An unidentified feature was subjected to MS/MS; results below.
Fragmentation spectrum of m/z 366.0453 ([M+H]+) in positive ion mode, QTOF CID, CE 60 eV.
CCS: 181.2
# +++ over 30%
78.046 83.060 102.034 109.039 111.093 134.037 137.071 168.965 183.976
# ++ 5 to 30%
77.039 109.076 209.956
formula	C15H16BrN3O3
smiles	CCn1cc(C(=O)NC(C(=O)O)c2ccccc2Br)c(C)n1
name	2-(2-bromophenyl)-2-[(1-ethyl-3-methyl-1H-pyrazol-4-yl)formamido]acetic acid
